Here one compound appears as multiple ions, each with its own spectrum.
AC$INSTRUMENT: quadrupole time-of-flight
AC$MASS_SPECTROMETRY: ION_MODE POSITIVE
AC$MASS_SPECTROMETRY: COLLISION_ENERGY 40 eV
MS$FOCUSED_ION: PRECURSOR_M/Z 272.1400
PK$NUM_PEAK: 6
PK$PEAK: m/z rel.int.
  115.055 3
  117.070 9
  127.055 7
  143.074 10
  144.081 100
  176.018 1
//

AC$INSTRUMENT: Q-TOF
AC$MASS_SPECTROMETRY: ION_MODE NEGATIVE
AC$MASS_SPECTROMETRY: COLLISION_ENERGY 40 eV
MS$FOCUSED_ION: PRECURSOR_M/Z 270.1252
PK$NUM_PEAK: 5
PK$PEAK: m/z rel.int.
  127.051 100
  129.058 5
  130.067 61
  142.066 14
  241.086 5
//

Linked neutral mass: 271.1327 from 272.1400 as [M+H]+; 271.1325 from 270.1252 as [M-H]-
FORMULA	C15H17N3O2
FRAGMENTS	from the [M-H]- precursor, 241.086 C13H11N3O2-; 142.066 C10H8N-; 130.067 C9H8N-; 129.058 C9H7N-; 127.051 C5H7N2O2-
SMILES	CCC1NC(=O)N(CCc2cc3ccccc3[nH]2)C1=O
